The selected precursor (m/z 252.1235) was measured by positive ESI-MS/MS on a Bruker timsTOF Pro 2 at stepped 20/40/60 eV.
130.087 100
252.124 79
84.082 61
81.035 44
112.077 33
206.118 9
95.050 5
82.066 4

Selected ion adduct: [M+H]+. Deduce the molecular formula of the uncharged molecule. C13H17NO4. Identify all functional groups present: carboxylic acid, amide, pyrrolidine, furan. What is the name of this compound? 1-[3-(furan-2-yl)propanoyl]-3-methylpyrrolidine-3-carboxylic acid. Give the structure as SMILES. CC1(C(=O)O)CCN(C(=O)CCc2ccco2)C1.
